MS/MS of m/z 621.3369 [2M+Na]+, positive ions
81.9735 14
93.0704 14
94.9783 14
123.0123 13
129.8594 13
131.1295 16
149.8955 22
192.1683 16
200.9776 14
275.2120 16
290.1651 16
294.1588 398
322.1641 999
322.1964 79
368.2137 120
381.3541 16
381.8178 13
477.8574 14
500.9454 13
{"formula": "C16H21N5O", "fragments": "322.1641 C16H21N5NaO+", "groups": "amide, pyridine", "smiles": "O=C(NC1CCCCC12CCCC2)c1ccc2nnnn2c1", "name": "N-{spiro[4.5]decan-6-yl}-[1,2,3,4]tetrazolo[1,5-a]pyridine-6-carboxamide", "instrument": "Bruker timsTOF Pro 2", "collision_energy": "40 eV", "ccs": "228.3"}
